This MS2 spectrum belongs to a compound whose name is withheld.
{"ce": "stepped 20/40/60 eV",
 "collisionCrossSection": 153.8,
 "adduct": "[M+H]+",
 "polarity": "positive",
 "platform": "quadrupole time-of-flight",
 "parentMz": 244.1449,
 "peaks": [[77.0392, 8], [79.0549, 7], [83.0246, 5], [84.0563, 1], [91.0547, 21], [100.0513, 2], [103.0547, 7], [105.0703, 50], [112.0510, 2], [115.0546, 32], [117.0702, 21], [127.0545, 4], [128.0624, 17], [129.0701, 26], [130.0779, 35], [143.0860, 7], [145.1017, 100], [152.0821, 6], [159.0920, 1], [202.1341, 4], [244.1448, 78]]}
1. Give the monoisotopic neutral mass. 243.1372
2. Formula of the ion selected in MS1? C14H18N3O+
3. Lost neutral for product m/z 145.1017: C3H5N3O
4. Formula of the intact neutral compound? C14H17N3O
5. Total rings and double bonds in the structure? 8
6. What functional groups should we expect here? aniline nitrogen; benzene ring; pyrrolidine
7. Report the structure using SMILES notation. Cc1nnc(N2CCCC2c2ccccc2C)o1
